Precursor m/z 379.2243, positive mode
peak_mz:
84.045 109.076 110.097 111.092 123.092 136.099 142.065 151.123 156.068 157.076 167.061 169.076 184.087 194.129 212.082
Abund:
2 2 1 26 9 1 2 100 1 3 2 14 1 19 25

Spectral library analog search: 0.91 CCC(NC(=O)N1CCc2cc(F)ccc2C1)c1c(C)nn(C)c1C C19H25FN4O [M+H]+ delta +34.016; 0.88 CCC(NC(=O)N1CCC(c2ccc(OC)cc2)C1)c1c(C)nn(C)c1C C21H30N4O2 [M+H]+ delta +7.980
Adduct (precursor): [M+H]+
Give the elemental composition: C21H26N6O
Identify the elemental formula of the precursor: C21H27N6O+
Peak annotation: 212.082 C12H10N3O+, 194.129 C10H16N3O+, 169.076 C11H9N2+, 151.123 C9H15N2+, 111.092 C6H11N2+
Predicted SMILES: CCC(NC(=O)N1Cc2cnn(-c3ccccc3)c2C1)c1c(C)nn(C)c1C
MS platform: Bruker timsTOF Pro 2
CE: 40 eV
CCS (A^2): 204.5
